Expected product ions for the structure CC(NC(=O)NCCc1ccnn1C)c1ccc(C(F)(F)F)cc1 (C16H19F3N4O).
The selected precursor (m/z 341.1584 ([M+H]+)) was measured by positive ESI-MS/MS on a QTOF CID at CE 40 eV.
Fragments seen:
Large [above 30% of base peak]: [109.077]
Medium [5-30%]: [97.077, 126.103, 133.045, 152.082, 153.051, 173.058]
Small [below 5%]: [170.078]
CCS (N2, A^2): 168.3
